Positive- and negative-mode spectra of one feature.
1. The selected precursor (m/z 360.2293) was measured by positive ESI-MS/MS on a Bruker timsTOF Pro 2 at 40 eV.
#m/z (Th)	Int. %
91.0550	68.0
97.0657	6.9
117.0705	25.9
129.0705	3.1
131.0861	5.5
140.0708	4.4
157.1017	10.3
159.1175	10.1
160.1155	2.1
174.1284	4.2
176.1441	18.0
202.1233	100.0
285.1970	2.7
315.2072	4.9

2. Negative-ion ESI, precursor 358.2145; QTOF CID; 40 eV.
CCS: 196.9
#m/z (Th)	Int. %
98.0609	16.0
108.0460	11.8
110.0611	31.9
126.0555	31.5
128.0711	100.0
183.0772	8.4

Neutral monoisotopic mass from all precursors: 359.2220 from 360.2293 as [M+H]+; 359.2218 from 358.2145 as [M-H]-.
Which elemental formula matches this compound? C20H29N3O3. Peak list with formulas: from the [M-H]- precursor, 128.0711 C6H10NO2-, 126.0555 C6H8NO2-, 110.0611 C6H8NO-, 108.0460 C6H6NO-, 98.0609 C5H8NO-. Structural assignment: NC(=O)C1(CNC(=O)N2CCC(Cc3ccccc3)CC2)CCOCC1. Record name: 4-benzyl-N-[(4-carbamoyloxan-4-yl)methyl]piperidine-1-carboxamide.
